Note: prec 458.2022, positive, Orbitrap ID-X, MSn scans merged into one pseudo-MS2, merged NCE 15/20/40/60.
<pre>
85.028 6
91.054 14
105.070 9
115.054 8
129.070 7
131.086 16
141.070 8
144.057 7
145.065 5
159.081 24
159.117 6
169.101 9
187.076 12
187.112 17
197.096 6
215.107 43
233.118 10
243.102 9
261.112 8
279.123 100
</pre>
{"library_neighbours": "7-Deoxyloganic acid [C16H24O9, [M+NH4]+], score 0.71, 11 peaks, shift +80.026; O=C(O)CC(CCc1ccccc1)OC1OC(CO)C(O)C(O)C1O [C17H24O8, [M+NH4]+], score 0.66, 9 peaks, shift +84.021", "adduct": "[M+NH4]+", "formula": "C21H28O10", "fragments": "279.123 C15H19O5+, 215.107 C14H15O2+, 159.081 C11H11O+", "rdbe": "8", "class": "Carbohydrates and carbohydrate conjugates", "np_class": "Terpenoids > Sesquiterpenoids > Guaiane sesquiterpenoids", "smiles": "CC1=C2C(=O)C=C(COC3OC(CO)C(O)C(O)C3O)C2C2OC(=O)C(C)C2C(O)C1", "name": "Cichorioside B"}
